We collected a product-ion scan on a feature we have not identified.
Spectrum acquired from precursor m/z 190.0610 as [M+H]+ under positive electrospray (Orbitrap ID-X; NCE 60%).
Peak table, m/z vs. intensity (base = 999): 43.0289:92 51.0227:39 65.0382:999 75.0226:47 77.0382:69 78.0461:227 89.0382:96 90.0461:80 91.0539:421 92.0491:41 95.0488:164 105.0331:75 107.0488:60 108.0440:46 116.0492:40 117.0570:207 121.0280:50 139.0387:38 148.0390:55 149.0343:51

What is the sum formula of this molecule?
C9H7N3O2
Structure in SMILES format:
C(=O)(O)c1ccc(-n2ccnn2)cc1
